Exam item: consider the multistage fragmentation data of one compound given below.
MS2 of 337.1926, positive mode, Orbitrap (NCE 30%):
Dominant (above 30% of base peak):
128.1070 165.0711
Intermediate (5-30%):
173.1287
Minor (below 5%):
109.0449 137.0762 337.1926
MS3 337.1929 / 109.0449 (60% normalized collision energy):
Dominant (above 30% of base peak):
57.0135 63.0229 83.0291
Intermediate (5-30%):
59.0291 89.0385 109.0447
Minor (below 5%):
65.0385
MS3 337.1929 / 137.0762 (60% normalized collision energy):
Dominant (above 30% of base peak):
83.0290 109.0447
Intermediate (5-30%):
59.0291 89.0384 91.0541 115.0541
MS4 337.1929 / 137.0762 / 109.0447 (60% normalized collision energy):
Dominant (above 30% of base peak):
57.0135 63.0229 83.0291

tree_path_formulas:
C18H26FN2O3+, minus C11H20N2O3 gives C7H6F+
C18H26FN2O3+, minus C9H16N2O3 gives C9H10F+, minus C2H4 gives C7H6F+
adduct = [M+H]+
formula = C18H25FN2O3
smiles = c1cc(F)cc2c1C(NC(=O)C(C)(C)N1CCOCC1)CCCO2
